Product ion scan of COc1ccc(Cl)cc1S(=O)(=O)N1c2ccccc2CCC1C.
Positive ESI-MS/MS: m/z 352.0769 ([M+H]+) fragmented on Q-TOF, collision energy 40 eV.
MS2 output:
[132.0811, 1.00] [C9H10N+]  [147.1045, 0.24] [C10H13N+]  [104.0497, 0.14] [C7H6N+]  [162.0919, 0.10]  [146.0966, 0.06] [C10H12N+]  [119.0862, 0.05] [C9H11+]  [168.0122, 0.02] [C7H6NO2S+]  [310.0306, 0.02] [C14H13ClNO3S+]
CCS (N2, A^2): 174.9
